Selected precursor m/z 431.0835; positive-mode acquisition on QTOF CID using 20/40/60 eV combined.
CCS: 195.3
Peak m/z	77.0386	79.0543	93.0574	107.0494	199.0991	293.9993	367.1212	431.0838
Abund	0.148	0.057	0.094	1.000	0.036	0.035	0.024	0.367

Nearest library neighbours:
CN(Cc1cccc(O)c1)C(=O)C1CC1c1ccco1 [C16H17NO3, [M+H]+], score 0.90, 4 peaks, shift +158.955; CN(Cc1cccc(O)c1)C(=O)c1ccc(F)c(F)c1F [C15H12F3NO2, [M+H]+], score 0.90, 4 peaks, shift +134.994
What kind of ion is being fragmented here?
[M+H]+
Neutral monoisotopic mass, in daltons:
430.0754
Formulas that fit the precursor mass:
C21H19ClN2O4S (+1.9 ppm), C11H16F6N4O5S (+3.9 ppm), C19H18F4N2OS2 (-8.0 ppm), C13H19F5O8S (+9.6 ppm); 322 CHNOPSFCl formulas within 10 ppm
Proposed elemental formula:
C21H19ClN2O4S
Formula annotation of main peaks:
293.9993 C13H9ClNO3S+, 107.0494 C7H7O+, 93.0574 C6H7N+, 79.0543 C6H7+, 77.0386 C6H5+
Connectivity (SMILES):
CN(Cc1cccc(O)c1)C(=O)c1cc(S(=O)(=O)Nc2ccccc2)ccc1Cl
